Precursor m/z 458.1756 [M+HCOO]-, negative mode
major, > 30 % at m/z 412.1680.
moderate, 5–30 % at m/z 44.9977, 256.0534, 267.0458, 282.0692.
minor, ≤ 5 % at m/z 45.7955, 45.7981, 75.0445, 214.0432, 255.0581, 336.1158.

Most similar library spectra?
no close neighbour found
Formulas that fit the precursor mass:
C22H27N3O3S (+0.2 ppm), C20H29F2N3S2 (+0.7 ppm), C19H31ClF3NOS (+1.7 ppm); 58 CHNOPSFCl formulas within 5 ppm
Which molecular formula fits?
C22H27N3O3S
Formula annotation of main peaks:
412.1680 C22H26N3O3S-
Identify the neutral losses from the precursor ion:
CH2O2 (formic acid from the adduct) to 412.1680
Q: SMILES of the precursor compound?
COCCOC1CCC(Nc2cc(=O)n(C)c3ccc(-c4cncs4)cc23)CC1
Any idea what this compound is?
CD38 inhibitor 1
Instrument:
Orbitrap ID-X
Which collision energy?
stepped or merged NCE 15/20/60
